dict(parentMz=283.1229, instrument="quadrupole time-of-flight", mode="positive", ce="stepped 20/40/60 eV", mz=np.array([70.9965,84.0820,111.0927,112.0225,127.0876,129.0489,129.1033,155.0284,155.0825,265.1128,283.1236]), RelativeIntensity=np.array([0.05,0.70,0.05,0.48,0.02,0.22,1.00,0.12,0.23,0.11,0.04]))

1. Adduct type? [M+H]+
2. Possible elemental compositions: C12H18N4O2S (+2.0 ppm), C11H23ClN2O2S (-4.4 ppm), C8H18N4O7 (-6.8 ppm); 25 CHNOPSFCl formulas within 10 ppm
3. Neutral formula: C12H18N4O2S
4. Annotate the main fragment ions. 155.0825 C7H11N2O2+, 129.1033 C6H13N2O+, 129.0489 C5H9N2S+, 112.0225 C5H6NS+, 84.0820 C5H10N+
5. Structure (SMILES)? Cc1nc(CNC(=O)NC2CCCCNC2=O)cs1
